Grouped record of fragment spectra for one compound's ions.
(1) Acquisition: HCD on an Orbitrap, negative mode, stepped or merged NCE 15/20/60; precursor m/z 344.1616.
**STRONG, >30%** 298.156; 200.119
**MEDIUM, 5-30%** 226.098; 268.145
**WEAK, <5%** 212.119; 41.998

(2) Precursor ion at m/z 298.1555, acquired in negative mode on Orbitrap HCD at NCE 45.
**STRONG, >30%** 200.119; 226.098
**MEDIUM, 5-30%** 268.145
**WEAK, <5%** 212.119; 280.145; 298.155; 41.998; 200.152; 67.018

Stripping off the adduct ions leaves 299.1634 from 344.1616 as [M+HCOO]-, 299.1628 from 298.1555 as [M-H]-.
Elemental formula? C17H21N3O2. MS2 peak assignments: from the [M+HCOO]- precursor, 298.156 C17H20N3O2-, 268.145 C16H18N3O-, 226.098 C13H12N3O-, 200.119 C12H14N3-. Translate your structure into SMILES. c1(NC(=O)C2CCOC2)cc(-c2cc(C)c(C)cc2C)[nH]n1.
